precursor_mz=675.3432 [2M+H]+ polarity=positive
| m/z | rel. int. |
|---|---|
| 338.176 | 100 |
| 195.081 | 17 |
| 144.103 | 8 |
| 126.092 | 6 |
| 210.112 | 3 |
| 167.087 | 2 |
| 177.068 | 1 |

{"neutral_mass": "337.1678", "formula": "C21H23NO3", "rdbe": "11", "smiles": "CC1CN(C(=O)C2CC2c2ccc3ccccc3c2)CC1CC(=O)O", "name": "rac-2-[(3R,4R)-4-methyl-1-[2-(naphthalen-2-yl)cyclopropanecarbonyl]pyrrolidin-3-yl]acetic acid", "instrument": "Bruker timsTOF Pro 2", "collision_energy": "20/40/60 eV combined", "ccs": "256.8"}
